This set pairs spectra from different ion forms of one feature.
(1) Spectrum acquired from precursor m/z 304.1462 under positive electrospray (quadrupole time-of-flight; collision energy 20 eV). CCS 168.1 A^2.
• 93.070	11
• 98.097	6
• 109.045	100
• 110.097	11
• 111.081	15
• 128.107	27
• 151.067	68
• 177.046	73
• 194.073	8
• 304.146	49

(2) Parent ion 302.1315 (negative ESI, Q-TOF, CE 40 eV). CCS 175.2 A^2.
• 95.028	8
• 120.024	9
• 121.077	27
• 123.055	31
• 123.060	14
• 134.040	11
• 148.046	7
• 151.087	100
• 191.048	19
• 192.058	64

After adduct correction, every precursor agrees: 303.1389 from 304.1462 as [M+H]+; 303.1388 from 302.1315 as [M-H]-.
1. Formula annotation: C16H18FN3O2
2. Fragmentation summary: from the [M+H]+ precursor, 177.046 C9H6FN2O+, 151.067 C8H8FN2+, 128.107 C7H14NO+, 111.081 C7H11O+, 109.045 C7H6F+
3. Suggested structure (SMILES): Fc1ccc(Cc2noc(NC3CCOC3C3CC3)n2)cc1
